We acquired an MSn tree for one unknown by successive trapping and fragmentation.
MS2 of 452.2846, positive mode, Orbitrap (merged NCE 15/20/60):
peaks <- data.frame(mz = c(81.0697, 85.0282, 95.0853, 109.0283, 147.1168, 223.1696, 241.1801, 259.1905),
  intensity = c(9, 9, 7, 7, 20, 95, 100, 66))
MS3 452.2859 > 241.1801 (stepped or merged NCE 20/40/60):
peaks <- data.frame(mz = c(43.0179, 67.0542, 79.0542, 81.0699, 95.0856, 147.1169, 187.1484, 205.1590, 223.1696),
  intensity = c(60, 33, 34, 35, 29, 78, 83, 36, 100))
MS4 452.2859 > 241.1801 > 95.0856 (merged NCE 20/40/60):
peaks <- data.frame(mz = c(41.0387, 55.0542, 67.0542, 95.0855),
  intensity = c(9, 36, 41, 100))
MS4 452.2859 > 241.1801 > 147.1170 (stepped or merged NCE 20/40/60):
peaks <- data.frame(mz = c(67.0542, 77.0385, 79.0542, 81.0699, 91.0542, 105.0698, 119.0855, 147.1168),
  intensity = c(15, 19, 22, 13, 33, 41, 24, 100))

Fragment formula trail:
C21H42NO9+ -(C7H17NO6)-> C14H25O3+ -(C7H14O3)-> C7H11+
C21H42NO9+ -(C7H17NO6)-> C14H25O3+ -(C3H10O3)-> C11H15+
{"adduct": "[M+NH4]+", "formula": "C21H38O9", "smiles": "COCC1OC(OC(CCCCCC(C)=O)CCCCCC(=O)O)C(O)C(O)C1O"}
